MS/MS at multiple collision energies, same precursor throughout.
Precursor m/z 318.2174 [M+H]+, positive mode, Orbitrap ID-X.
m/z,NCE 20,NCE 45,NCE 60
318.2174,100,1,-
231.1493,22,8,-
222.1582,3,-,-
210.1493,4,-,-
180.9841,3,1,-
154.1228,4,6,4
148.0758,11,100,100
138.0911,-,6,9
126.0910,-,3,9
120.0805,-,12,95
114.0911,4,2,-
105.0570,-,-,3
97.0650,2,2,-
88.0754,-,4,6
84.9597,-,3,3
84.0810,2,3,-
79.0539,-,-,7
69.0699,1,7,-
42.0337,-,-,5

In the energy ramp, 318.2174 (C18H28N3O2+) starts as the base peak and 148.0758 (C9H10NO+) ends as it.
{"fragments": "231.1493 C14H19N2O+; 148.0758 C9H10NO+; 120.0805 C8H10N+", "formula": "C18H27N3O2", "smiles": "C1CCC1(CNC(=O)c1cccc(N(C)C)c1)N1CCOCC1"}
